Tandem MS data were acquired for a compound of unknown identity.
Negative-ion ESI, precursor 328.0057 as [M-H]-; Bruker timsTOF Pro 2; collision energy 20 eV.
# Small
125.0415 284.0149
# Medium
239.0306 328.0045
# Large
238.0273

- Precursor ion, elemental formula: C13H11ClNO5S-
- Main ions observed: 284.0149 C12H11ClNO3S-; 238.0273 C11H9ClNO3-
- Mass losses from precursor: CO2 (carbon dioxide) to 284.0149
- Top-ranked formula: C13H12ClNO5S
- Groups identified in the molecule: carboxylic acid; amide; thioether; benzene ring; aryl chloride
- Structure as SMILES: c1c(C(=O)NC2(C(=O)O)CCSC2)cc(Cl)c2c1OCO2
